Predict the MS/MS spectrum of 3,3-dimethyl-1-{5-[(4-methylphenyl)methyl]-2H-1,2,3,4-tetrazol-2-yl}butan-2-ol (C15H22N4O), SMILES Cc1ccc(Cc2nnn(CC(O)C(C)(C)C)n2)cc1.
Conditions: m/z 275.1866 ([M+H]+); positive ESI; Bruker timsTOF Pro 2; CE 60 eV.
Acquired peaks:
strong (>30%): 105.071 [C8H9+]
medium (5-30%): 77.039 [C6H5+] 79.055 [C6H7+] 103.055 [C8H7+]
weak (<5%): 91.055 [C7H7+]
